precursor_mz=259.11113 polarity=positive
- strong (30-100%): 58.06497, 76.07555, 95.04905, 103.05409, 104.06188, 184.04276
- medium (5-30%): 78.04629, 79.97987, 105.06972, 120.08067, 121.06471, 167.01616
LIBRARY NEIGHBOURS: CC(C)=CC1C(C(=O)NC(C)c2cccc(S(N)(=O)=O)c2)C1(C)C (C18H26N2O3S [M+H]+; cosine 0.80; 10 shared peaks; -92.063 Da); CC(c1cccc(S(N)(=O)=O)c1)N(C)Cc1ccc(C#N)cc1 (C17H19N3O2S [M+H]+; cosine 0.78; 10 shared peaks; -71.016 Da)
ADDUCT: [M+H]+
CANDIDATE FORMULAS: C11H18N2O3S (+0.2 ppm), C9H20F2N2S2 (+1.0 ppm), C10H20ClFO4 (+1.7 ppm), C11H15F5O (-1.8 ppm); 13 CHNOPSFCl formulas within 5 ppm
FORMULA: C11H18N2O3S
FRAGMENTS: 184.04276 C8H10NO2S+; 103.05409 C8H7+; 76.07555 C3H10NO+
GROUPS: alcohol, secondary amine, sulfonamide, benzene ring
SMILES: CC(O)CNC(C)c1cccc(S(N)(=O)=O)c1
NAME: 3-[1-(2-hydroxypropylamino)ethyl]benzenesulfonamide
INSTRUMENT: Orbitrap ID-X, MSn scans merged into one pseudo-MS2
COLLISION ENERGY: stepped or merged NCE 20/30/40/60
